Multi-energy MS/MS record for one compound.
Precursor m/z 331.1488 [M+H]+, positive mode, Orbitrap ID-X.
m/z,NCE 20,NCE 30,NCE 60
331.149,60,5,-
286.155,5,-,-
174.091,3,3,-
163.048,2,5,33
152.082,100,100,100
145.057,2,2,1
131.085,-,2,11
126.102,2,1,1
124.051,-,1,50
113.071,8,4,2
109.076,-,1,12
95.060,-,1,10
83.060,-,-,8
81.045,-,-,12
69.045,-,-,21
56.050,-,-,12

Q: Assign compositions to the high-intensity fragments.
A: 163.048 C6H6F3N2+; 152.082 C7H10N3O+; 124.051 C5H6N3O+; 109.076 C6H9N2+; 95.060 C5H7N2+; 81.045 C4H5N2+
Q: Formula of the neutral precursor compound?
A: C13H17F3N6O
Q: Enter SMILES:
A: CCc1nn(C)cc1NC(=O)NCc1cc(C(F)(F)F)nn1C
